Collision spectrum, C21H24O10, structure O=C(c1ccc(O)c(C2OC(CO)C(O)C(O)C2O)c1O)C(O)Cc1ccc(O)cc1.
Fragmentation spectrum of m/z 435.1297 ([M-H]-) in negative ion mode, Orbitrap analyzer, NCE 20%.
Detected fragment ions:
- dominant [over 30%]: 315.085 [C17H15O6-]	345.095 [C18H17O7-]
- intermediate [5 to 30%]: 435.128 [C21H23O10-]
- minor [up to 5%]: 209.045 [C10H9O5-]	297.075 [C17H13O5-]	417.117 [C21H21O9-]
